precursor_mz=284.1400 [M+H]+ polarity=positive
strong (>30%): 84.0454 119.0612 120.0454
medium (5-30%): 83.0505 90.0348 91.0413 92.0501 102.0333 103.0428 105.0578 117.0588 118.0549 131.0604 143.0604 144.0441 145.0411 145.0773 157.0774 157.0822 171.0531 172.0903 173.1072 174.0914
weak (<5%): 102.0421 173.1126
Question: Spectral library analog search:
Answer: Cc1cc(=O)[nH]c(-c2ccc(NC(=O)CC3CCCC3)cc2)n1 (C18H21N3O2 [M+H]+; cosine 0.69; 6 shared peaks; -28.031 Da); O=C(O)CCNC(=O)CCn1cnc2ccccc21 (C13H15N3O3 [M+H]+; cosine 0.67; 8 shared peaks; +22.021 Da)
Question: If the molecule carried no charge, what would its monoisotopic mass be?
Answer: 283.1321
Question: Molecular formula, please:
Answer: C16H17N3O2
Question: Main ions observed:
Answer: 120.0454 C7H6NO+; 92.0501 C6H6N+; 84.0454 C4H6NO+
Question: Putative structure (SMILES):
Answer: Cc1cc(=O)[nH]c(-c2ccc(NC(=O)C3(C)CC3)cc2)n1
Question: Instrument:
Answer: Bruker timsTOF Pro 2
Question: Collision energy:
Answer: 60 eV
Question: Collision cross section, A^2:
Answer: 175.1
